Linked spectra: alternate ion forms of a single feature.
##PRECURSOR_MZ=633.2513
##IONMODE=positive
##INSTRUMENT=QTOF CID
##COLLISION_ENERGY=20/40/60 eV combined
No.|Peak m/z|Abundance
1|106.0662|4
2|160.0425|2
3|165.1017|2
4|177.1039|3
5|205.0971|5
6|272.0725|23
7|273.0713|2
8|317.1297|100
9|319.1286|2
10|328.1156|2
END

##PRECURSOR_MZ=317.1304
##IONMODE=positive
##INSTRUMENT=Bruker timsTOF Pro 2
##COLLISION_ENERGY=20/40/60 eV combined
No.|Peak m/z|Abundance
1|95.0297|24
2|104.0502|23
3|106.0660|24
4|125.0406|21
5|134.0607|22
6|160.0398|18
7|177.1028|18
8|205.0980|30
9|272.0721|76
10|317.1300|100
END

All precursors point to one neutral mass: 316.1220 from 633.2513 as [2M+H]+; 316.1231 from 317.1304 as [M+H]+.
formula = C17H17FN2O3
fragments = from the [M+H]+ precursor, 272.0721 C15H11FNO3+; 177.1028 C10H13N2O+; 160.0398 C9H6NO2+; 125.0406 C7H6FO+; 95.0297 C6H4F+
smiles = CCNC(=O)c1cccc(NC(=O)COc2cccc(F)c2)c1
